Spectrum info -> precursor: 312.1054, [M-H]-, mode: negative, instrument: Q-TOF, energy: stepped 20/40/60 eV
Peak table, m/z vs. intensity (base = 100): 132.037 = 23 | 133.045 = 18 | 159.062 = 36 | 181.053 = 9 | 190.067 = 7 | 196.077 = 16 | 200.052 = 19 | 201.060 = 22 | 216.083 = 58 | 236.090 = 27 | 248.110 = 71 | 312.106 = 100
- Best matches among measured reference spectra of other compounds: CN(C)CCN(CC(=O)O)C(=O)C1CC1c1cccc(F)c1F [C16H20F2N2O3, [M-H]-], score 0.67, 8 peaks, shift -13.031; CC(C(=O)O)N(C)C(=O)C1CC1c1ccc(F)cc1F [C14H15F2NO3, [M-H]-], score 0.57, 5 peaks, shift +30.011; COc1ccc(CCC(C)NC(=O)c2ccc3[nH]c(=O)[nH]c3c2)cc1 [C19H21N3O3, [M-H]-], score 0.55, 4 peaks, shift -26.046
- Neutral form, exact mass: 313.1126
- Formula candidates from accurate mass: C15H17F2NO4 (+0.4 ppm), C11H19N7S2 (-5.3 ppm), C14H15N7S (+5.5 ppm), C13H16F5NO2 (+8.2 ppm), C13H25ClFNS2 (+8.2 ppm); 41 CHNOPSFCl formulas within 10 ppm
- Which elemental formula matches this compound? C15H17F2NO4
- Peak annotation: 236.090 C13H12F2NO-, 216.083 C13H11FNO-, 132.037 C9H5F-
- Structure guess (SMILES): COCCN(CC(=O)O)C(=O)C1CC1c1c(F)cccc1F
